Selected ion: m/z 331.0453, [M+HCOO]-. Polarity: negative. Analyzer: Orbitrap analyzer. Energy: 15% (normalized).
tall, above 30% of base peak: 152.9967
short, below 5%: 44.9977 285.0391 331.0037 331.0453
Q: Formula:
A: C10H11ClN4O4
Q: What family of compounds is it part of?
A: Nucleosides, nucleotides, and analogues > Purine nucleosides
Q: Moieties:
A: alcohol; imidazole; pyrimidine; aryl chloride
Q: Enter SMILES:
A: OCC1OC(n2cnc3c(Cl)ncnc32)C(O)C1O
Q: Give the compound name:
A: 6-Chloropurine riboside
